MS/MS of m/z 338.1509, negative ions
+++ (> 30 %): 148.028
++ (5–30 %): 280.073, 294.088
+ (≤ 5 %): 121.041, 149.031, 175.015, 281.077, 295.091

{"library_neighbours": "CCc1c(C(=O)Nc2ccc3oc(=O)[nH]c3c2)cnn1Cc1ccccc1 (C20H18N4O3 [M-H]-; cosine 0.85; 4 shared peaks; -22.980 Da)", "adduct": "[M-H]-", "candidate_formulas": "C17H23F2N3S (+0.3 ppm), C19H21N3O3 (-0.3 ppm), C12H21N9OS (-2.4 ppm), C12H27ClN5O2P (-2.7 ppm), C9H22FN9O2S (-5.7 ppm); 44 CHNOPSFCl formulas within 10 ppm", "formula": "C19H21N3O3", "smiles": "c1(=O)[nH]c2cc(NC(=O)c3ccc(N(CC)C(C)C)cc3)ccc2o1", "name": "4-[ethyl(propan-2-yl)amino]-N-(2-oxo-2,3-dihydro-1,3-benzoxazol-5-yl)benzamide", "instrument": "Bruker timsTOF Pro 2", "collision_energy": "60 eV", "ccs": "190.0"}
